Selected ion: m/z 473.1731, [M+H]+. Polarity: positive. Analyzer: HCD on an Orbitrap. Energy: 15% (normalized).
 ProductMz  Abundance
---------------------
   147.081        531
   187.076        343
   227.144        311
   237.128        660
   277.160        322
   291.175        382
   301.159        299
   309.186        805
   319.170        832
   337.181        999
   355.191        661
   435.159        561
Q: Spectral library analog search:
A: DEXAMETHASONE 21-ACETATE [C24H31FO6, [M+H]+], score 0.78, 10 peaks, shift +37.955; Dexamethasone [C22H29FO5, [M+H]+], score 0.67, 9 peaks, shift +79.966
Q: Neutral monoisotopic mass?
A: 472.1662
Q: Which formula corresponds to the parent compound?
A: C22H30FO8P
Q: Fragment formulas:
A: 435.159 C19H29FO8P+, 337.181 C19H26FO4+, 319.170 C19H24FO3+, 309.186 C18H26FO3+, 237.128 C14H18FO2+
